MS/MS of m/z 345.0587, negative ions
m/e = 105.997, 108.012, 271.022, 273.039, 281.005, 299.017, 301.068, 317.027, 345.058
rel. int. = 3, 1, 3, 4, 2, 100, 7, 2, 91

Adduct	[M-H]-
Formula	C13H18N2O5S2
Fragments	301.068 C12H17N2O3S2-, 299.017 C11H11N2O4S2-, 273.039 C10H13N2O3S2-, 271.022 C10H11N2O3S2-
Name	ethyl 1-(3-methyl-5-sulfamoylthiophene-2-carbonyl)pyrrolidine-2-carboxylate
Smiles	CCOC(=O)C1CCCN1C(=O)c1sc(S(N)(=O)=O)cc1C
Instrument	Bruker timsTOF Pro 2
Collision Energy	20 eV
Ccs	183.1
